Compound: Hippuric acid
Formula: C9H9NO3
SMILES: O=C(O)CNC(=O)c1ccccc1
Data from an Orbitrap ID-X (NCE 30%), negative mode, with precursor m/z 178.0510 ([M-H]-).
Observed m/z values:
41.9981 (3) "CNO-"
56.0137 (9) "C2H2NO-"
132.0452 (13) "C8H6NO-"
134.0609 (100) "C8H8NO-"
178.0508 (16) "C9H8NO3-"
